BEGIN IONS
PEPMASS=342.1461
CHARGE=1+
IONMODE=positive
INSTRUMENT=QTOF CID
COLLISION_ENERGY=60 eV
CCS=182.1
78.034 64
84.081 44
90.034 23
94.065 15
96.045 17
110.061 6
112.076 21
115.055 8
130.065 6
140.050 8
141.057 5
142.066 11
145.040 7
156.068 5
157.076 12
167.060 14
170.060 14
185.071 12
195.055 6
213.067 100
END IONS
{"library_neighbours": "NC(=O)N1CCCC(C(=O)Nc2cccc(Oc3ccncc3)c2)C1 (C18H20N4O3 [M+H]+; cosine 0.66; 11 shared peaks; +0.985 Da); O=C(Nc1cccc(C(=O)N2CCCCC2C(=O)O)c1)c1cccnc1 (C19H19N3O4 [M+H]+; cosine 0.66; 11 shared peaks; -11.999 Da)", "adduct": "[M+H]+", "formula": "C18H19N3O4", "precursor_ion": "C18H20N3O4+", "smiles": "O=C(O)C1CCN(C(=O)Nc2cccc(Oc3ccccn3)c2)CC1"}
